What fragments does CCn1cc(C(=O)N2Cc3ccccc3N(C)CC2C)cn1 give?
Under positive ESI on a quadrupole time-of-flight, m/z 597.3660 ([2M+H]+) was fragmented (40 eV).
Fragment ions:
123.056	4 "C6H7N2O+"
160.112	22 "C11H14N+"
180.113	49 "C9H14N3O+"
299.187	100 "C17H23N4O+"
